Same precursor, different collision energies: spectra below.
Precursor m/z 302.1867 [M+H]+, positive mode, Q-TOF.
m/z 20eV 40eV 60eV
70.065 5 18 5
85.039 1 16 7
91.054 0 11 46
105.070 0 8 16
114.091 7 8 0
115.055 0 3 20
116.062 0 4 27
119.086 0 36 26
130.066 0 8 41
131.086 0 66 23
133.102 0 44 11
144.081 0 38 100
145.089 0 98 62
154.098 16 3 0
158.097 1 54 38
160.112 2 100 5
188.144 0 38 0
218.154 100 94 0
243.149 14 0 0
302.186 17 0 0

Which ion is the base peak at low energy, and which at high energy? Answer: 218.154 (C14H20NO+) and 144.081 (C10H10N+), respectively.
{"formula": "C17H23N3O2", "smiles": "Cc1ccc(C)c(C2CN(Cc3nnc(C)o3)C(C)CO2)c1"}
